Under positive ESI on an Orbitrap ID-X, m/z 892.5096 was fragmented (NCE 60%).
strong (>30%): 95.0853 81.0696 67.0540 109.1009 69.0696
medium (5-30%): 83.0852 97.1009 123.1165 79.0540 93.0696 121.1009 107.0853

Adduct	[M+NH4]+
Formula	C40H74O20
Name	3,15,21-tris[[(2R,3R,4S,5S,6R)-3,4,5-trihydroxy-6-(hydroxymethyl)oxan-2-yl]oxy]docosanoic acid
Smiles	CC(CCCCCC(CCCCCCCCCCCC(CC(=O)O)OC1OC(CO)C(O)C(O)C1O)OC1OC(CO)C(O)C(O)C1O)OC1OC(CO)C(O)C(O)C1O
